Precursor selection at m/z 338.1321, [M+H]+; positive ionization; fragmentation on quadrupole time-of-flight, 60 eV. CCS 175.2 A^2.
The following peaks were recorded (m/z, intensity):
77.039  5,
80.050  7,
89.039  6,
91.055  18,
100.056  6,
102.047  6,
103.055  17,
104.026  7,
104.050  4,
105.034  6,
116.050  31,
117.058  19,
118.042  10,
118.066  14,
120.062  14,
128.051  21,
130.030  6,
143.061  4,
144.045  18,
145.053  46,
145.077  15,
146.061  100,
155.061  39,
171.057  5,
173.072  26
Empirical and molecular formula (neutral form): C16H17F2N3O3
Propose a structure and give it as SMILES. Cn1nc(CC(=O)N2CC(F)(F)CC2CO)c2ccccc2c1=O
